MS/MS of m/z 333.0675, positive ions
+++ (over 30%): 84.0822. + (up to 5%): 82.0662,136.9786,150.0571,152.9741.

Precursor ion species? [M+H]+. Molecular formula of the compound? C13H17ClN2O4S. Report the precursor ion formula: C13H18ClN2O4S+. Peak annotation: 84.0822 C5H10N+; 82.0662 C5H8N+. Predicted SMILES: COC(=O)c1ccc(S(=O)(=O)NC2CCCNC2)cc1Cl. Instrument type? Bruker timsTOF Pro 2. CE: 60 eV. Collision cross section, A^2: 181.0.
